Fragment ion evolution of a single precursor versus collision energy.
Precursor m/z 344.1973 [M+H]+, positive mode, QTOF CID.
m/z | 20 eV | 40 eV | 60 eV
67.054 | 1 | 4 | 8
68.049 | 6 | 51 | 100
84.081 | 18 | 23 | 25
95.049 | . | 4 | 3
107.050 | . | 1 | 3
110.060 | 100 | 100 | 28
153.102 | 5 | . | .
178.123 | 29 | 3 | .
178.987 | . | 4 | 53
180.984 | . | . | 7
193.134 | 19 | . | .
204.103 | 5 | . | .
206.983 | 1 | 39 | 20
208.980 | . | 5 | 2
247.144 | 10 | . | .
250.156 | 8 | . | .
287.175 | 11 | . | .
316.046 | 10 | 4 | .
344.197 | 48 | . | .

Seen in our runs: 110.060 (C6H8NO+) tops the low-energy scan, 68.049 (C4H6N+) tops the high-energy scan.
FRAGMENTS	193.134 C11H17N2O+, 178.123 C11H16NO+, 110.060 C6H8NO+, 84.081 C5H10N+, 68.049 C4H6N+
FORMULA	C19H25N3O3
NAME	3-[(3,5-dimethyl-1,2-oxazol-4-yl)methyl]-3-methyl-1-(2-phenoxycyclopentyl)urea
SMILES	Cc1noc(C)c1CN(C)C(=O)NC1CCCC1Oc1ccccc1
